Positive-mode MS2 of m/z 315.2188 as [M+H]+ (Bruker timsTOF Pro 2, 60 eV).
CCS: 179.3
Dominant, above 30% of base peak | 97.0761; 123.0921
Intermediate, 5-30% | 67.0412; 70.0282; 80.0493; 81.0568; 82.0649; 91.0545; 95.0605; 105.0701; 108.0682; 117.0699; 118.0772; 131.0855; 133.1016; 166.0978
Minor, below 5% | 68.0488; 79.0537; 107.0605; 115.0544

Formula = C18H26N4O
Fragments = 133.1016 C10H13+; 123.0921 C7H11N2+; 108.0682 C6H8N2+; 105.0701 C8H9+; 97.0761 C5H9N2+; 95.0605 C5H7N2+; 80.0493 C5H6N+; 70.0282 C3H4NO+
Groups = urea, benzene ring, pyrazole
Smiles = Cc1cc(C)cc(C(C)NC(=O)NC(C)c2cn(C)nc2C)c1
